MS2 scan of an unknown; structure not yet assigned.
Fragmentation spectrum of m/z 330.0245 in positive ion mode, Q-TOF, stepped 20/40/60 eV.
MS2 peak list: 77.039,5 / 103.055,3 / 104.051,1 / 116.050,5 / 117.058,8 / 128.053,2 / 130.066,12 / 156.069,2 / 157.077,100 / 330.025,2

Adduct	[M+H]+
Formula	C15H12BrN3O
Smiles	O=c1ccc(Br)cn1Cc1ccn(-c2ccccc2)n1
